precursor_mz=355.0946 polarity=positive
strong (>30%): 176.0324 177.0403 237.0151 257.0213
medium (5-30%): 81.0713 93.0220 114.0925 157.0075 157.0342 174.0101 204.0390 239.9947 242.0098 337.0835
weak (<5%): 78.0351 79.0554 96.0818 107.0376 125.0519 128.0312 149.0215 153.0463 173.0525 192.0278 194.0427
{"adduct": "[M+H]+", "neutral_mass": "354.0861", "formula": "C13H17F3N2O4S", "smiles": "O=S(=O)(NC1CCCCC1O)c1ccc(OCC(F)(F)F)nc1", "instrument": "Bruker timsTOF Pro 2", "collision_energy": "40 eV", "ccs": "178.4"}
